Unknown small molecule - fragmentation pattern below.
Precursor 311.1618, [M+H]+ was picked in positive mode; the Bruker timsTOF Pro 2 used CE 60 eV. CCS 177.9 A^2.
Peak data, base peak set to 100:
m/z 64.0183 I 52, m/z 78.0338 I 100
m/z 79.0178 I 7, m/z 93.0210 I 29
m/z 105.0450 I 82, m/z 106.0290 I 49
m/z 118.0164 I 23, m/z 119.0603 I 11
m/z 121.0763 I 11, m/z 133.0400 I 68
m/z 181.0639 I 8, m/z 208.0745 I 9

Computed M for [M+H]+: 311.1618 - 1.0073 = 310.1545
The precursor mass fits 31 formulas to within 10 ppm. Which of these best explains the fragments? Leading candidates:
C16H18N6O +1.0 ppm, 100%
C13H19FN6O2 -2.7 ppm, 98%
C14H23N4O2P -4.3 ppm, 98%
C15H22N2O5 +5.3 ppm, 96%
Coverage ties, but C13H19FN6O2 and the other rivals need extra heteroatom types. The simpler C16H18N6O is right (+1.0 ppm; RDBE 11).
Fragment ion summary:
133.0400 C7H5N2O+, loss of C9H14N4
121.0763 C7H9N2+, loss of C9H10N4O
119.0603 C7H7N2+, loss of C9H12N4O
105.0450 C6H5N2+, loss of C10H14N4O
Structural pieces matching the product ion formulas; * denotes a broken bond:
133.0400 *Nc1ccccc1NC(*)=O
121.0763 *CNc1ccccc1N*
119.0603 *CNc1ccccc1N*
105.0450 *Nc1ccccc1N*
Note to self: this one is CCCNc1ccccc1NC(=O)c1cnc2c(c1)nnn2C, C16H18N6O.
